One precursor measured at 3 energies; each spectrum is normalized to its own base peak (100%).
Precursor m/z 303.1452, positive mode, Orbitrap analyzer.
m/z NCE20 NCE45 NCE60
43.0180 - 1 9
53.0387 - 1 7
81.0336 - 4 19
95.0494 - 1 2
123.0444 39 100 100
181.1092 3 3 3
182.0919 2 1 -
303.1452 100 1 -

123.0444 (C7H7O2+) becomes the base peak at high energy, while 303.1452 (C15H19N4O3+) holds that role at low energy.
{"adduct": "[M+H]+", "fragments": "123.0444 C7H7O2+, 81.0336 C5H5O+", "formula": "C15H18N4O3", "smiles": "Cc1cc(C(=O)Nc2nn(C)c3c2CC(C)C(=O)N3)c(C)o1"}
